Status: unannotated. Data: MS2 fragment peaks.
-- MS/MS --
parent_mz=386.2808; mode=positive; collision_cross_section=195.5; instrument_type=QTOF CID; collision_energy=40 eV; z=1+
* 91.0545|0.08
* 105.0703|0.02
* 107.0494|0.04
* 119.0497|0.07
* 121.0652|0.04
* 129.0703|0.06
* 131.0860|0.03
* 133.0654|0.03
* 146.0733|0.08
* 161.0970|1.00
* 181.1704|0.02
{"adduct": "[M+H]+", "neutral_mass": "385.2729", "precursor_ion": "C23H36N3O2+", "fragments": "161.0970 C11H13O+; 129.0703 C10H9+; 121.0652 C8H9O+; 119.0497 C8H7O+; 107.0494 C7H7O+; 91.0545 C7H7+", "diagnostic_ions": "91.0545 = benzyl/tropylium", "formula": "C23H35N3O2", "rdbe": "8", "groups": "amide; methoxy; tertiary amine; benzene ring", "name": "2-(4-cyclobutyl-6-methyl-1,4-diazepan-1-yl)-N-[cyclopropyl(4-methoxyphenyl)methyl]acetamide", "smiles": "COc1ccc(C(NC(=O)CN2CCN(C3CCC3)CC(C)C2)C2CC2)cc1"}
